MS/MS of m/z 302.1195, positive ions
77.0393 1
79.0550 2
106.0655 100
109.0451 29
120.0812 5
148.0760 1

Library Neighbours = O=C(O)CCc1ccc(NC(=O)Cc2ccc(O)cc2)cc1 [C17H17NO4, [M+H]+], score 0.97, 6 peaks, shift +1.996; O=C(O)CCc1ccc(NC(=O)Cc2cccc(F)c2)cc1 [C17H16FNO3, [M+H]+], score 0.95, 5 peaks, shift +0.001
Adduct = [M+H]+
Formula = C17H16FNO3
Precursor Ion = C17H17FNO3+
Fragments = 120.0812 C8H10N+, 109.0451 C7H6F+, 106.0655 C7H8N+
Groups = carboxylic acid; amide; benzene ring; aryl fluoride
Smiles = O=C(O)CCc1ccc(NC(=O)Cc2ccc(F)cc2)cc1
Instrument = Bruker timsTOF Pro 2
Collision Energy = 40 eV
Ccs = 174.0
